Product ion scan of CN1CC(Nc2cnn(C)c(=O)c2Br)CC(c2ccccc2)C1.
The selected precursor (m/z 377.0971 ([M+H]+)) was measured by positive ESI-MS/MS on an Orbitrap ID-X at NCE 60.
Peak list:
<mass_to_charge>44.0496 56.0496 70.0652 91.0543 105.0700 115.0543 117.0700 128.0622 129.0700 131.0857 132.0809 133.0887 143.0857 144.0810 145.0887 146.0965 150.0664 160.1122 174.1280 179.0931</mass_to_charge>
<ab>25 15 17 100 17 17 79 24 20 21 19 39 10 14 11 11 12 73 80 11</ab>
